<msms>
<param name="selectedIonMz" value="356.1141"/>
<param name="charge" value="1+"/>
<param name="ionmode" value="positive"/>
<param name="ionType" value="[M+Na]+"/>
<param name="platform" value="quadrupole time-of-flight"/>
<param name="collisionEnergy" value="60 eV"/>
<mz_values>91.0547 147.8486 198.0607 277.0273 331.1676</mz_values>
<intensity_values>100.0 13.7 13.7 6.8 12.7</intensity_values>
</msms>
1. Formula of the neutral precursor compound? C17H20ClN3O2
2. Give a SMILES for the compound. COCCn1ccc(C(=O)N2CCCCc3c(Cl)cccc32)n1
